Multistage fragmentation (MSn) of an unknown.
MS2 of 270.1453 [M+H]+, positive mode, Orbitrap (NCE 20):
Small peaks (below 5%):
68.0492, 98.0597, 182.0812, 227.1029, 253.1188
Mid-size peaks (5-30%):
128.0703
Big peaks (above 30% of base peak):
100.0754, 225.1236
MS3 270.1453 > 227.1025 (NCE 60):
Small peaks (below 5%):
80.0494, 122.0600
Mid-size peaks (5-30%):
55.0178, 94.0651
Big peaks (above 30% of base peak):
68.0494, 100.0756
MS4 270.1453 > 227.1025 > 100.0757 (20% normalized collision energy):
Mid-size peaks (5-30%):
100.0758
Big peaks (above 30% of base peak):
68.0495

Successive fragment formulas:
C12H20N3O4+ -(C2H5N)-> C10H15N2O4+ -(C5H5NO3)-> C5H10NO+
1. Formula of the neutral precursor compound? C12H19N3O4
2. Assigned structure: C1C(OC)CN(C(=O)C2CC(=O)N(C)C2)C1C(N)=O
